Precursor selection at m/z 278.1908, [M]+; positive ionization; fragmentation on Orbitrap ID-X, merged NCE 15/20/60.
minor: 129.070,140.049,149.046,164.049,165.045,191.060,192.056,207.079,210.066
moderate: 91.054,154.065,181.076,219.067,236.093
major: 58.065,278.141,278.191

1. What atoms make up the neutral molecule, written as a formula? C20H24N+
2. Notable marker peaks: 58.065 = dimethyliminium
3. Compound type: Benzenoids > Benzene and substituted derivatives > Diphenylmethanes
4. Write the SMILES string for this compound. C[N+]1(C)CCC(=C(c2ccccc2)c2ccccc2)CC1
5. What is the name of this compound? Diphemanil
